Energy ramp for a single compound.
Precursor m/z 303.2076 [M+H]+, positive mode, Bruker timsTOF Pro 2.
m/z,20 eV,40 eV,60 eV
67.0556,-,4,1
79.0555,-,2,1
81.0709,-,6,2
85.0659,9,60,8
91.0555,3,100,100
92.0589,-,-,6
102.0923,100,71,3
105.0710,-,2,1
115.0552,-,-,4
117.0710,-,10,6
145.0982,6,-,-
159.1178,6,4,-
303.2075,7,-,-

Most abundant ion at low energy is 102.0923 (C5H12NO+); at high energy it is 91.0555 (C7H7+).
1. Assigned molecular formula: C18H26N2O2
2. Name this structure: 3-(1-benzylcyclopentyl)-1-(oxan-4-yl)urea
3. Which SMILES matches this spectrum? O=C(NC1CCOCC1)NC1(Cc2ccccc2)CCCC1
